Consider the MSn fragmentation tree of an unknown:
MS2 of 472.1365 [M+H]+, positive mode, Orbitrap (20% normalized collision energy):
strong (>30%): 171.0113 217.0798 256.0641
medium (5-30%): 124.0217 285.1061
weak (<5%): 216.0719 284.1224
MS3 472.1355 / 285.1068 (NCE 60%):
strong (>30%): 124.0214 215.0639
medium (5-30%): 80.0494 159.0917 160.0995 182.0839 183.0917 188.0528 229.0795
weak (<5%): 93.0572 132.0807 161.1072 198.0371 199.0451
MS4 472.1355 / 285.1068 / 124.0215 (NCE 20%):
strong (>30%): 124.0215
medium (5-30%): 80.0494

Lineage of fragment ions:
C23H26N3O4S2+, minus C7H9NO3S gives C16H17N2OS+, minus C10H11NO gives C6H6NS+
formula: C23H25N3O4S2
smiles: COc1ccc(S(=O)(=O)NCCCC(=O)Nc2ccc(Sc3ccc(N)cc3)cc2)cc1
name: BI-6C9
